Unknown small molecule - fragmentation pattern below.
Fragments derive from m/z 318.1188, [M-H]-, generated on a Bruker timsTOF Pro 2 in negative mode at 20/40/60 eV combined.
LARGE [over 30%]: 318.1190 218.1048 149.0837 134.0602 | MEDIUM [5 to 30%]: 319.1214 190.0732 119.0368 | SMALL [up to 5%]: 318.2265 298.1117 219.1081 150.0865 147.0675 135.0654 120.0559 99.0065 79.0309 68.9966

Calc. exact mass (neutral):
319.1256
Elemental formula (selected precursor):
C12H15F3N5O2-
MS2 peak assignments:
218.1048 C10H12N5O-; 190.0732 C8H8N5O-; 149.0837 C7H9N4-; 120.0559 C6H6N3-; 119.0368 C5H3N4-
Give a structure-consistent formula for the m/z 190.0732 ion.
C8H8N5O-
Precursor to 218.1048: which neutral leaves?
C2H3F3O
State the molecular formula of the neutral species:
C12H16F3N5O2
Ring/double-bond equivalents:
6
Substructures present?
amide; pyrazole; trifluoromethyl
SMILES:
CCc1nn(C)c2[nH]nc(NC(=O)CCOCC(F)(F)F)c12
